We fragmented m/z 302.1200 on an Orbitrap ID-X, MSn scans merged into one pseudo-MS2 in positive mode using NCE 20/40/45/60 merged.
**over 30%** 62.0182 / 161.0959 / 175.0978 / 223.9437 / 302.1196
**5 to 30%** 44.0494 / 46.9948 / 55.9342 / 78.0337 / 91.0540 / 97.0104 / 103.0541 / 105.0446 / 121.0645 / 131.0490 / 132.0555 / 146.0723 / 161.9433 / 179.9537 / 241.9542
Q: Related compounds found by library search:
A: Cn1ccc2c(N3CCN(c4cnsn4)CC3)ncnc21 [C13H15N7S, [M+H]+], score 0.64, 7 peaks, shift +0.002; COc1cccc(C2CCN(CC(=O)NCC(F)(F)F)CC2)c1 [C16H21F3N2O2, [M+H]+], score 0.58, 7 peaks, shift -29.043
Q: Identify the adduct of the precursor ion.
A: [M+H]+
Q: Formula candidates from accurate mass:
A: C9H23N3O4S2 (-0.9 ppm), C7H17F2N7O2S (-1.7 ppm), C17H19NO2S (-3.1 ppm); 20 CHNOPSFCl formulas within 5 ppm
Q: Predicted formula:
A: C17H19NO2S
Q: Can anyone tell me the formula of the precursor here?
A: C17H20NO2S+
Q: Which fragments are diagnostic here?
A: 91.0540 = benzyl/tropylium
Q: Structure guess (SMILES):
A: COc1ccc(C2CCN(C(=O)Cc3cccs3)C2)cc1
